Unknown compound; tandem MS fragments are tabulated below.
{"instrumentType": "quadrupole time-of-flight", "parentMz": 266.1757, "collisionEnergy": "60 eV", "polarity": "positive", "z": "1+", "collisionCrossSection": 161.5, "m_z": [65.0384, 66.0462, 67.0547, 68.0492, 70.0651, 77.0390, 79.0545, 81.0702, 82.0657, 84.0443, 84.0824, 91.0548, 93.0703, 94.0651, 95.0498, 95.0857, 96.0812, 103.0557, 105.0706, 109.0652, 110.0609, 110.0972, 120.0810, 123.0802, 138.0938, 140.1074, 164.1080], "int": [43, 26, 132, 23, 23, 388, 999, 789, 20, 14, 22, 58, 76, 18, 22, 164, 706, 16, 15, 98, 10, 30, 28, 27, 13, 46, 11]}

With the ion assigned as [M+H]+, the free molecule has mass 266.1757 - 1.0073 = 265.1684.
Accurate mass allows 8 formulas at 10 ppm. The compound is C15H23NO3 (+2.4 ppm, 5 rings plus double bonds).
Here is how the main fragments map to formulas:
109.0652 C7H9O+, loss of C8H15NO2
96.0812 C6H10N+, loss of C9H14O3
95.0857 C7H11+, loss of C8H13NO3
81.0702 C6H9+, loss of C9H15NO3
79.0545 C6H7+, loss of C9H17NO3
77.0390 C6H5+, loss of C9H19NO3
67.0547 C5H7+, loss of C10H17NO3
Explained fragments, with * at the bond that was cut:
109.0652 *C(=O)C1C2CCCC21
96.0812 *CC1CCCN(*)C1
81.0702 *C1C2CCCC12
79.0545 *C1C2CCCC12
The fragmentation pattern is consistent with C1CC2C(C1)C2C(=O)N1CCCC(CCC(=O)O)C1, formula C15H23NO3.
